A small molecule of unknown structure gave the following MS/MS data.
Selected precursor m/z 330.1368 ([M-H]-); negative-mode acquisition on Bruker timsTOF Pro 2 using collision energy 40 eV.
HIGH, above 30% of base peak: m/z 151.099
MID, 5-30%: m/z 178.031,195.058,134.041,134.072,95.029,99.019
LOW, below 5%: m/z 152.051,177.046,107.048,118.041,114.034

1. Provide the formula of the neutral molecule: C16H18FN5O2
2. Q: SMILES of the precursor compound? O=C(NCC(=O)N1CCCCC1c1nc[nH]n1)c1cccc(F)c1
3. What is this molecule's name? 3-fluoro-N-{2-oxo-2-[2-(1H-1,2,4-triazol-3-yl)piperidin-1-yl]ethyl}benzamide
